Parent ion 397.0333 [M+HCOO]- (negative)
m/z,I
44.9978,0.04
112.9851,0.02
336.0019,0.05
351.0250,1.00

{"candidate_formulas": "C16H13ClO7 (+0.3 ppm), C13H13ClF3N2O2P (-1.2 ppm), C14H13Cl2F3N2O (-1.7 ppm), C9H16Cl2F2N4O2S (+3.4 ppm), C11H14Cl2F4N2O2 (-5.0 ppm); 78 CHNOPSFCl formulas within 5 ppm", "formula": "C16H13ClO7", "rdbe": "10", "np_class": "Shikimates and Phenylpropanoids / Coumarins / Isocoumarins", "groups": "ketone; phenol; alcohol; methoxy; benzene ring", "smiles": "O=c1oc2c(c3cc(OC)cc(O)c13)C(C)(O)C(Cl)=C(OC)C2=O", "name": "(1R)-2-chloro-1,7-dihydroxy-3,9-dimethoxy-1-methylbenzo[c]chromene-4,6-dione", "instrument": "Orbitrap ID-X", "collision_energy": "NCE 15%"}
